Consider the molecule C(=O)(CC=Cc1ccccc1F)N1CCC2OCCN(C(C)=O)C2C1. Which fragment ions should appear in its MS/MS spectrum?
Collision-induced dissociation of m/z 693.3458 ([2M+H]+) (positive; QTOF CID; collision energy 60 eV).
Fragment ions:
peak_mz = 82.0662, int = 105, assignment = C5H8N+
peak_mz = 135.0600, int = 225, assignment = C9H8F+
peak_mz = 143.1197, int = 164, assignment = C7H15N2O+
peak_mz = 185.1303, int = 999, assignment = C9H17N2O2+
